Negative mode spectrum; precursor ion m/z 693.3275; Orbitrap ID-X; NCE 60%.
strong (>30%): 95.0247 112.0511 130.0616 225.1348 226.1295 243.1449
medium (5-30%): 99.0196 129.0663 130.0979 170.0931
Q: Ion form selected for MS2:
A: [M-H]-
Q: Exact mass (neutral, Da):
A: 694.3351
Q: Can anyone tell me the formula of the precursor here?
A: C33H42FN10O6-
Q: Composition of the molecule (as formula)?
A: C33H43FN10O6
Q: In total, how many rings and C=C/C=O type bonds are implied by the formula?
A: 17
Q: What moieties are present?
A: amide; alcohol; primary amine; guanidine; benzene ring; indole; pyrrolidine
Q: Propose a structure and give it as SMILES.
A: NC(=O)C(Cc1c[nH]c2ccccc12)NC(=O)CNC(=O)C(CCCN=C(N)N)NC(=O)C1CC(O)CN1C(=O)C(N)Cc1ccc(F)cc1
Q: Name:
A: Nemifitide
